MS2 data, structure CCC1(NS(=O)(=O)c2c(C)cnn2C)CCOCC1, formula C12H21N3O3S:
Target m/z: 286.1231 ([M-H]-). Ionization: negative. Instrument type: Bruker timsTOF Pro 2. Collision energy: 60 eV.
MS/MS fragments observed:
77.9652 100 NO2S-
95.0615 79 C5H7N2-
174.0352 43 C5H8N3O2S-
68.0512 26 C4H6N-
159.0229 20 C5H7N2O2S-
79.9812 13 H2NO2S-
96.0333 11
63.9624 8 O2S-
228.0829 6 C9H14N3O2S-
121.0652 3
108.0567 2
148.0855 2
109.0777 2
Ion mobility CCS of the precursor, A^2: 159.7
